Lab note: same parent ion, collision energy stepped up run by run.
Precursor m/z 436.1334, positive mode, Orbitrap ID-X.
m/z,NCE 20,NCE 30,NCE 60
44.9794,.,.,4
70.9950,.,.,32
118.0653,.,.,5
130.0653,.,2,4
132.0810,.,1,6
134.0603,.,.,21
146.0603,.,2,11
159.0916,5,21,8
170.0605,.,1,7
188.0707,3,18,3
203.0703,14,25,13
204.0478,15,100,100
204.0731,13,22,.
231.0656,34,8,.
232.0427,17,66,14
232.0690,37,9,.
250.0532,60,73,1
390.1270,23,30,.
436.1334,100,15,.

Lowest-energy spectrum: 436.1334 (C23H22N3O4S+) on top. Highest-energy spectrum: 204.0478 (C11H10NOS+) on top.
{"adduct": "[M+H]+", "fragments": "390.1270 C22H20N3O2S+, 232.0427 C12H10NO2S+, 204.0478 C11H10NOS+, 188.0707 C11H10NO2+, 159.0916 C10H11N2+", "formula": "C23H21N3O4S", "smiles": "COc1ccccc1-c1nc(CC(=O)NC(Cc2c[nH]c3ccccc23)C(=O)O)cs1"}
